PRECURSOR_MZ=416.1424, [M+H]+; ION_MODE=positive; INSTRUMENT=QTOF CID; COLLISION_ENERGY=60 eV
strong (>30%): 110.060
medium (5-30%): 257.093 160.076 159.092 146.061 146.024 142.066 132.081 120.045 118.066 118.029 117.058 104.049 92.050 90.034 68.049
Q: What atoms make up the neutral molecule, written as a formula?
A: C21H19F2N3O4
Q: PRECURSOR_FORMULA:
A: C21H20F2N3O4+
Q: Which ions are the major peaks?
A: 146.061 C9H8NO+, 120.045 C7H6NO+, 118.066 C8H8N+, 117.058 C8H7N+, 110.060 C6H8NO+, 92.050 C6H6N+, 90.034 C6H4N+, 68.049 C4H6N+
Q: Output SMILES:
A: Cc1noc(C)c1CC(=O)Nc1cccc(C(=O)Nc2cccc(OC(F)F)c2)c1
